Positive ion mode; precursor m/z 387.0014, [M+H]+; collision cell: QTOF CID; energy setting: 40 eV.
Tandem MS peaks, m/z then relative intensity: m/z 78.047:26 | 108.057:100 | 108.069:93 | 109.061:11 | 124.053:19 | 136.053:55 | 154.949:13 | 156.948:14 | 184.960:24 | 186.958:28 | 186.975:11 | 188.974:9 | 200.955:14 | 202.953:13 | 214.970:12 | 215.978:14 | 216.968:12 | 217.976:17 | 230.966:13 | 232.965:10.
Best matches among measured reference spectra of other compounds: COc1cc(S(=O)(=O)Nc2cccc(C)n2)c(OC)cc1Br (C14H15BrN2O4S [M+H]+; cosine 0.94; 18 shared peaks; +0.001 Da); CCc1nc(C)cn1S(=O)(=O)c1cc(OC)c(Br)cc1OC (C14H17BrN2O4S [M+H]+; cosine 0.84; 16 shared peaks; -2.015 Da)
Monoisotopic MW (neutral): 385.9936
What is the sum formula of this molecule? C14H15BrN2O4S
Composition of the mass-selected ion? C14H16BrN2O4S+
What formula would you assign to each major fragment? 136.053 C8H8O2+; 108.069 C6H8N2+; 108.057 C7H8O+
From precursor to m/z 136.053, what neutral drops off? C6H8BrN2O2S
Rings/DBs: 8
Resolved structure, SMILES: COc1cc(S(=O)(=O)Nc2ncccc2C)c(OC)cc1Br
